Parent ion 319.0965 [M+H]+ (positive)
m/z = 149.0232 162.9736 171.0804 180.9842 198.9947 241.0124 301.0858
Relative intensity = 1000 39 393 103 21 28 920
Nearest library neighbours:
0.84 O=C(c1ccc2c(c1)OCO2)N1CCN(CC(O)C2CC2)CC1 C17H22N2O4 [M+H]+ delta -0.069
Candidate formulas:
C20H14O4 (0.0 ppm), C7H17Cl2FN8O (+1.8 ppm), C14H20Cl2N2O2 (-3.0 ppm), C12H19Cl2F3N2 (+4.7 ppm), C13H11FN6O3 (+4.9 ppm); 38 CHNOPSFCl formulas within 5 ppm
Formula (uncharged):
C20H14O4
Which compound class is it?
Benzophenones
Translate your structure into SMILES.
O=C(O)c1ccccc1C(=O)c1ccc(O)c(-c2ccccc2)c1
Putative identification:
Fendizoic acid
Instrument:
Orbitrap ID-X
Energy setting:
20% (normalized)
